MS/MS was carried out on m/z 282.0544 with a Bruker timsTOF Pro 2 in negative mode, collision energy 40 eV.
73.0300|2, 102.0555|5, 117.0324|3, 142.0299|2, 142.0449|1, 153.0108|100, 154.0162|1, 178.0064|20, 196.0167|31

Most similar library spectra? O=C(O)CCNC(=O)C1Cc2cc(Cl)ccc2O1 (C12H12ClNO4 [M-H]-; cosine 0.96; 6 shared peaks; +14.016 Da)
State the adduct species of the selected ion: [M-H]-
Mass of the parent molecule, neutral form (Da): 283.0611
Which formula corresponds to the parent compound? C13H14ClNO4
MS2 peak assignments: 196.0167 C9H7ClNO2-, 178.0064 C9H5ClNO-, 153.0108 C8H6ClO-
Equivalents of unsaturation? 7
What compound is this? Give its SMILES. CC(CNC(=O)C1Cc2cc(Cl)ccc2O1)C(=O)O
